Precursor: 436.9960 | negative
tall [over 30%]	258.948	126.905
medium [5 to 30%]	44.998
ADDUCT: [M+HCOO]-
FORMULA: C11H13IN4O4
FRAGMENTS: 258.948 C6H4IN4-, 126.905 I-
CLASS: Nucleosides, nucleotides, and analogues / Pyrrolopyrimidine nucleosides and nucleotides
SMILES: Nc1ncnc2c1c(I)cn2C1OC(CO)C(O)C1O
NAME: 5-Iodotubercidin
INSTRUMENT: Orbitrap ID-X
COLLISION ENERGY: 60% (normalized)
